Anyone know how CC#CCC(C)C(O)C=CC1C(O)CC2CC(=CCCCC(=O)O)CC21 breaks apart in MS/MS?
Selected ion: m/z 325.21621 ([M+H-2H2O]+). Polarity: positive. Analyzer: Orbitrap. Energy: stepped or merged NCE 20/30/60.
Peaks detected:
91.05411 71 = C7H7+
105.06983 97 = C8H9+
119.08546 44 = C9H11+
129.06969 50 = C10H9+
145.10110 52 = C11H13+
155.08562 57 = C12H11+
159.11685 94 = C12H15+
169.10122 52 = C13H13+
183.11714 63 = C14H15+
197.13296 50 = C15H17+
325.21763 100 = C22H29O2+
